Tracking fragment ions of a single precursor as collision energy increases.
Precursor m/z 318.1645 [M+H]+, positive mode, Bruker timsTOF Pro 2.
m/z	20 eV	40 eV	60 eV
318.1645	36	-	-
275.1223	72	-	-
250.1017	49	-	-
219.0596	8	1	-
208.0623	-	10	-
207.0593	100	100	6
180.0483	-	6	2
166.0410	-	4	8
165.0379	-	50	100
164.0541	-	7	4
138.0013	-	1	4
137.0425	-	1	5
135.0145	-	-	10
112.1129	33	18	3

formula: C17H23N3OS
smiles: CC(C1CC1)N(C)Cc1nnc(-c2cc3c(s2)CCCC3)o1
name: (1-cyclopropylethyl)(methyl){[5-(4,5,6,7-tetrahydro-1-benzothiophen-2-yl)-1,3,4-oxadiazol-2-yl]methyl}amine
